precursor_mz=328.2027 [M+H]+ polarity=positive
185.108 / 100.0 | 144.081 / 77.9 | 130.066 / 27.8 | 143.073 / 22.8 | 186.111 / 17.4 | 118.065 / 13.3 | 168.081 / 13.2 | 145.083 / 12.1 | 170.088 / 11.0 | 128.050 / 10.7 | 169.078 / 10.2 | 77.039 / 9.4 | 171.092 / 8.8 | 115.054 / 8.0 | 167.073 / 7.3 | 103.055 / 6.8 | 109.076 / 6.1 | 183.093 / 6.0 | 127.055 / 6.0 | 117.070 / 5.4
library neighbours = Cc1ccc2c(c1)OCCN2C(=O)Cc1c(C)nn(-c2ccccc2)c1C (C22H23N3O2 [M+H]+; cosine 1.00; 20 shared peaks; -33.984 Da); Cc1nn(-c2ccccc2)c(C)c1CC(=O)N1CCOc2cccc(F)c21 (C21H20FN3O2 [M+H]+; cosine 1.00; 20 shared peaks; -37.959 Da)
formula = C19H25N3O2
groups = amide; benzene ring; morpholine; pyrazole
smiles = Cc1nn(-c2ccccc2)c(C)c1CC(=O)N1CCOCC1(C)C
instrument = Bruker timsTOF Pro 2
collision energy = 60 eV
ccs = 185.8
